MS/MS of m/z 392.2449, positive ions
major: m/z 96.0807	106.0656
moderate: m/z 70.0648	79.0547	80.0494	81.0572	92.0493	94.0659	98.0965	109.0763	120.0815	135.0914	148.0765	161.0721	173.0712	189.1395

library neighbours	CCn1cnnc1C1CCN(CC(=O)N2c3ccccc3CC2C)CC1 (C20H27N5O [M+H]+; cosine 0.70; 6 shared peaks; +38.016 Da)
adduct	[M+H]+
candidate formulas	C20H38FNOS2 (-0.7 ppm), C23H29N5O (+1.1 ppm), C21H34N3O2P (-3.2 ppm), C19H35ClFN3O2 (-6.5 ppm); 32 CHNOPSFCl formulas within 10 ppm
formula	C23H29N5O
precursor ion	C23H30N5O+
fragments	189.1395 C12H17N2+, 106.0656 C7H8N+, 96.0807 C6H10N+
name	9-methyl-2-{[methyl({1-[2-(pyridin-4-yl)ethyl]piperidin-4-yl})amino]methyl}-4H-pyrido[1,2-a]pyrimidin-4-one
smiles	Cc1cccn2c(=O)cc(CN(C)C3CCN(CCc4ccncc4)CC3)nc12
instrument	Bruker timsTOF Pro 2
collision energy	60 eV
ccs	190.9
